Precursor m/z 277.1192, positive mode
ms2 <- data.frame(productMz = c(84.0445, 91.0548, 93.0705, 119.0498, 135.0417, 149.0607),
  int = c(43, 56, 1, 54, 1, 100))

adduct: [M+H]+
candidate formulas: C14H16N2O4 (+3.3 ppm), C9H17ClN6O2 (+6.4 ppm), C14H16F4O (-6.5 ppm); 25 CHNOPSFCl formulas within 10 ppm
formula: C14H16N2O4
fragments: 149.0607 C9H9O2+; 119.0498 C8H7O+; 91.0548 C7H7+; 84.0445 C4H6NO+
smiles: c1c(CCNC(=O)C2CCC(=O)N2)ccc2c1OCO2
instrument: Bruker timsTOF Pro 2
collision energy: 40 eV
ccs: 152.1
